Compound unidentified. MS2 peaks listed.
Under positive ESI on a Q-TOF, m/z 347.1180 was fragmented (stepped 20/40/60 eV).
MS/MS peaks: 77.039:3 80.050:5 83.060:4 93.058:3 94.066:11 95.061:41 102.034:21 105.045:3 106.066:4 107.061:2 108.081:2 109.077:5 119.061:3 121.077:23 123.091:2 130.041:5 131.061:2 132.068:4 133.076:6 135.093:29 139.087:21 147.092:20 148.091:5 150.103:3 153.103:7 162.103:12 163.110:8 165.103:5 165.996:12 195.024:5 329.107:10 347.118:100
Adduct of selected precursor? [M+H]+. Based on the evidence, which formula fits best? C16H18N4O3S. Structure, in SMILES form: Cn1cc(C2CN(S(=O)(=O)c3ccccc3C#N)CC2CO)cn1.
